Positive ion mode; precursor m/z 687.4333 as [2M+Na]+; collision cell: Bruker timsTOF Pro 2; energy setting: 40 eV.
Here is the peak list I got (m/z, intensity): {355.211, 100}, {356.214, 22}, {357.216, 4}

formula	C18H28N4O2
name	1-tert-butyl-N-[(3,5-dimethyl-1,2-oxazol-4-yl)methyl]-N-methyl-5-(propan-2-yl)-1H-pyrazole-3-carboxamide
smiles	CC(C)(C)n1nc(C(=O)N(C)Cc2c(C)noc2C)cc1C(C)C
